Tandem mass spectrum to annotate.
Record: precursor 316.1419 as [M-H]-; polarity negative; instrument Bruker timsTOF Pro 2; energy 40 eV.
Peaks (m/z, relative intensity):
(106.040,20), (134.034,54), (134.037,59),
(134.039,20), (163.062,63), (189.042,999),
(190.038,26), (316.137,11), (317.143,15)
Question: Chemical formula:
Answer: C15H19N5O3
Question: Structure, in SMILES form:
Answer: O=C(NCc1nc(-c2ccco2)n[nH]1)N1C2CCC1CC(O)C2
Question: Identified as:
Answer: (1R,3S,5S)-N-{[3-(furan-2-yl)-1H-1,2,4-triazol-5-yl]methyl}-3-hydroxy-8-azabicyclo[3.2.1]octane-8-carboxamide
